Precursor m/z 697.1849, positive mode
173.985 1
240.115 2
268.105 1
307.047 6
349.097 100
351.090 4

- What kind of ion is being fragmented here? [2M+H]+
- Chemical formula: C15H16N4O4S
- Record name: N-(1-propyl-1H-1,3-benzodiazol-2-yl)-5-sulfamoylfuran-2-carboxamide
- Propose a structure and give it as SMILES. CCCn1c(NC(=O)c2ccc(S(N)(=O)=O)o2)nc2ccccc21
- Which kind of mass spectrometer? Bruker timsTOF Pro 2
- Which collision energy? 20/40/60 eV combined
